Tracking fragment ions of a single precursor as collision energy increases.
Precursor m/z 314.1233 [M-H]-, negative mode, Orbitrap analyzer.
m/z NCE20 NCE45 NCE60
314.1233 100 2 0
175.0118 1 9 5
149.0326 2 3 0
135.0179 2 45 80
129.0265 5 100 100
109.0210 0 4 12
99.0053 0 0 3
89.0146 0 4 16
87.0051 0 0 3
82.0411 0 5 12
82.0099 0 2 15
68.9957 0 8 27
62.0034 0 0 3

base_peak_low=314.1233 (C13H15F3N5O-); base_peak_high=129.0265 (C5H3F2N2-)
fragments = 135.0179 C4H2F3N2-, 129.0265 C5H3F2N2-, 109.0210 C5H2FN2-, 89.0146 C5HN2-, 82.0411 C3H4N3-, 68.9957 CF3-
formula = C13H16F3N5O
smiles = CCCCn1nccc1NC(=O)Cn1ccc(C(F)(F)F)n1
